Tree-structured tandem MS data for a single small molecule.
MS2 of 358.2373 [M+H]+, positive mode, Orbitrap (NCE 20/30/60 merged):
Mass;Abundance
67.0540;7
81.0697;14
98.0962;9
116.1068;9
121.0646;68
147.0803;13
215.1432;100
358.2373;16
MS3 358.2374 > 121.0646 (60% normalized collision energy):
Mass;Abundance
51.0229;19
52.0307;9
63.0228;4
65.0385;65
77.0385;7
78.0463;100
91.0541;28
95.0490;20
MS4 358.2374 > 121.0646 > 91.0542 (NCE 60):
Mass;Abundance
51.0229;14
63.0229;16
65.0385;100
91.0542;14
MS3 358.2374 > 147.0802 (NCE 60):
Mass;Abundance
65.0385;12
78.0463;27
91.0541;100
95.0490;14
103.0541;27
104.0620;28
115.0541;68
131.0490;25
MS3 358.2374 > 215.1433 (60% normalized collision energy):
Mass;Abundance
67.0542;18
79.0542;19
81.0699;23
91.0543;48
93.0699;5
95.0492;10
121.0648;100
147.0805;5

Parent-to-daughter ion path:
C22H32NO3+ -(C14H23NO2)-> C8H9O+ -(CH2O)-> C7H7+
C22H32NO3+ -(C12H21NO2)-> C10H11O+
C22H32NO3+ -(C7H13NO2)-> C15H19O+
Formula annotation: C22H31NO3
Translate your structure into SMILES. COc1cccc(CC2(C(=O)NC3CCCCC3O)CC3CCC2C3)c1
